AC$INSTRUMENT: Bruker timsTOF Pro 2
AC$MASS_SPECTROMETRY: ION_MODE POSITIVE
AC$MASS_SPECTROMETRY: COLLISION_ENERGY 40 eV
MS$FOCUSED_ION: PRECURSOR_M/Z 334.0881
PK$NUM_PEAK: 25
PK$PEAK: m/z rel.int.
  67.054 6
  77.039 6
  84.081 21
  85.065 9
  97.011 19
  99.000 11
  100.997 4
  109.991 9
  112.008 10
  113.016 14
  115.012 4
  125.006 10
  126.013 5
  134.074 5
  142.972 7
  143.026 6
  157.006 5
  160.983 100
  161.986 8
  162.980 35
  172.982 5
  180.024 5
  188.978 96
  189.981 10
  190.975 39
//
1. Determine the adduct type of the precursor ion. [M+H]+
2. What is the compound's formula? C14H20ClNO4S
3. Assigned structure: CCOc1cc(C)c(Cl)cc1S(=O)(=O)NCC1CCCO1
